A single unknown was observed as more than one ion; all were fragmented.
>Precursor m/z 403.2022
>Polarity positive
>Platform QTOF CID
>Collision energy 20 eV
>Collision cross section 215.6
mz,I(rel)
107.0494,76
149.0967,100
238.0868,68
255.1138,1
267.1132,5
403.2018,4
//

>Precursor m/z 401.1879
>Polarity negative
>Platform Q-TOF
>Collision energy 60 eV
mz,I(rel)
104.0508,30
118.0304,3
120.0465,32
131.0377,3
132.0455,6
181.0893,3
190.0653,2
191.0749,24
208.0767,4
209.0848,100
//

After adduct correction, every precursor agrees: 402.1949 from 403.2022 as [M+H]+, 402.1952 from 401.1879 as [M-H]-.
Q: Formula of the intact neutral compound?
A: C25H26N2O3
Q: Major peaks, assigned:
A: from the [M+H]+ precursor, 267.1132 C16H15N2O2+, 238.0868 C15H12NO2+, 149.0967 C10H13O+, 107.0494 C7H7O+
Q: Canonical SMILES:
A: Cc1ccc(C(=O)NCc2ccc(OC(C)C)cc2)cc1NC(=O)c1ccccc1
